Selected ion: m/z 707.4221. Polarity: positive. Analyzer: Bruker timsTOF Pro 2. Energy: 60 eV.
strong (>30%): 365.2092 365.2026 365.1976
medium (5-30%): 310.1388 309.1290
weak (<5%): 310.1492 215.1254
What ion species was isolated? [2M+Na]+. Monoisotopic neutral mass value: 342.2168. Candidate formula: C18H26N6O. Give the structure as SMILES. CC(C)(C)n1cc(C(=O)N2CCCC(c3nnc4n3CCC4)C2)cn1. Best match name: 1-(1-tert-butyl-1H-pyrazole-4-carbonyl)-3-{5H,6H,7H-pyrrolo[2,1-c][1,2,4]triazol-3-yl}piperidine.
